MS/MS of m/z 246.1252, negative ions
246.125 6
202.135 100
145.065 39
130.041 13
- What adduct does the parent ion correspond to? [M-H]-
- Formula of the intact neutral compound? C13H17N3O2
- Assign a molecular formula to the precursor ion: C13H16N3O2-
- Fragment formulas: 202.135 C12H16N3-; 130.041 C7H4N3-
- Detected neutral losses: CO2 (carbon dioxide) to 202.135
- Report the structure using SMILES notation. Cc1cc(C(=O)O)c2c(C)nn(C(C)(C)C)c2n1
- Instrument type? Bruker timsTOF Pro 2
- Which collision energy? stepped 20/40/60 eV
- Collision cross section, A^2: 164.9
